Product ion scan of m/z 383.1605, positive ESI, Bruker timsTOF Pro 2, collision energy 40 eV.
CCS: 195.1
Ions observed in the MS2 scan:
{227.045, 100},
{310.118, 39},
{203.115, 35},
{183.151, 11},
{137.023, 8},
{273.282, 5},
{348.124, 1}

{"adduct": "[M+H]+", "formula": "C21H22N2O5", "smiles": "COc1ccc(CNC(=O)C2CCN(c3ccc(C)cc3)C2=O)cc1C(=O)O"}
